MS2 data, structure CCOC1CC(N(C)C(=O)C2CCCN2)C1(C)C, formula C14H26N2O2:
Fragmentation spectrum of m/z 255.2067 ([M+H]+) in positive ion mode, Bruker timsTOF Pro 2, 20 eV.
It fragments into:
picco 255.2074: 75
picco 158.1542: 100
picco 127.1123: 9
picco 112.1125: 8
picco 81.0703: 9
picco 70.0658: 28
